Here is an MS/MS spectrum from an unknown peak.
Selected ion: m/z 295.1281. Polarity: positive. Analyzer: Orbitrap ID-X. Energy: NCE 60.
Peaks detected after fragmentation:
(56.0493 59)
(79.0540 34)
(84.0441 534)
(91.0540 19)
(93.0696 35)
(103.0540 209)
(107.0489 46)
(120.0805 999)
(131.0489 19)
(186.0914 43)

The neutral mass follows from [M+H]+ as 295.1281 - 1.0073 = 294.1208 Da.
The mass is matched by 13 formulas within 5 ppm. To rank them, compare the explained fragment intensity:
C15H19FN2OS +2.1 ppm, 100%
C14H18N2O5 -2.5 ppm, 100%
C8H19N6O4P +1.0 ppm, 90%
C12H20F2N2O2S -1.8 ppm, 86%
C10H14F4N6 -2.7 ppm, 68%
Rather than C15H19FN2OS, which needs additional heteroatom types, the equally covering C14H18N2O5 is selected (-2.5 ppm, RDBE 7).
Which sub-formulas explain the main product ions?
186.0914 C12H12NO+, loss of C2H7NO4
120.0805 C8H10N+, loss of C6H9NO5; phenylalanine immonium
103.0540 C8H7+, loss of C6H12N2O5
93.0696 C7H9+, loss of C7H10N2O5
84.0441 C4H6NO+, loss of C10H13NO4
79.0540 C6H7+, loss of C8H12N2O5
56.0493 C3H6N+, loss of C11H13NO5
Substructure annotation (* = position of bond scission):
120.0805 *NC(*)Cc1ccccc1
103.0540 *C(*)Cc1ccccc1
93.0696 *Cc1ccccc1
79.0540 *c1ccccc1
Annotated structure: H-gamma-glu-phe-oh (C14H18N2O5), NC(CCC(=O)NC(Cc1ccccc1)C(=O)O)C(=O)O
How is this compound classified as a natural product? Amino acids and Peptides > Small peptides > Dipeptides
